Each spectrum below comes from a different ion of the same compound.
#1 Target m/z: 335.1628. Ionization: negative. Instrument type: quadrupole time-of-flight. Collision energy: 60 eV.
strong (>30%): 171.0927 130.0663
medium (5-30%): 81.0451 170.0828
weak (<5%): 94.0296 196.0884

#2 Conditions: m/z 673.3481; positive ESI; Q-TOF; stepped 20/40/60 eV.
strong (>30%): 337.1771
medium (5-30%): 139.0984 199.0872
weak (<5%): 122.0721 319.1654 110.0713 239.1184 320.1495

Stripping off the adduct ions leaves 336.1701 from 335.1628 as [M-H]-; 336.1704 from 673.3481 as [2M+H]+.
- Deduce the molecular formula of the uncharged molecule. C18H20N6O
- Formula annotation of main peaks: from the [2M+H]+ precursor, 337.1771 C18H21N6O+; 319.1654 C18H19N6+; 199.0872 C12H11N2O+; 139.0984 C6H11N4+; 122.0721 C6H8N3+
- Enter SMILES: Cc1ccc(-c2cc(C(=O)NCc3nncn3C3CC3)n[nH]2)c(C)c1
